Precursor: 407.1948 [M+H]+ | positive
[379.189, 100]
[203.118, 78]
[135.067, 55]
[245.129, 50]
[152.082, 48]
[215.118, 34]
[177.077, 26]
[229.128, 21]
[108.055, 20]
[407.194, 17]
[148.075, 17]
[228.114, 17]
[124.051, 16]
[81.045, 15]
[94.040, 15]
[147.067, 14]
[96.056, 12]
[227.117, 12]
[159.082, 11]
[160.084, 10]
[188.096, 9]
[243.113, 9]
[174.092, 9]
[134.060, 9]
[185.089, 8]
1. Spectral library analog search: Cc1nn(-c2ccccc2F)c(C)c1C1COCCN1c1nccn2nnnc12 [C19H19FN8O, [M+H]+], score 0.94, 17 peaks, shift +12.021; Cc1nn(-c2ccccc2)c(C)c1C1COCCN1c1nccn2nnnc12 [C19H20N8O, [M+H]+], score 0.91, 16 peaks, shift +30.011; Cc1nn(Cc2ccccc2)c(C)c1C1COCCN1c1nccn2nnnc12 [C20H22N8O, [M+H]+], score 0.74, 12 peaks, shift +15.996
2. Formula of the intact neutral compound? C20H22N8O2
3. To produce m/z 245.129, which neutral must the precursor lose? C6H6N6
4. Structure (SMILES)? COc1cccc(-n2nc(C)c(C3COCCN3c3nccn4nnnc34)c2C)c1
5. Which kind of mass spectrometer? Bruker timsTOF Pro 2
6. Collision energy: stepped 20/40/60 eV
7. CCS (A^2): 198.4
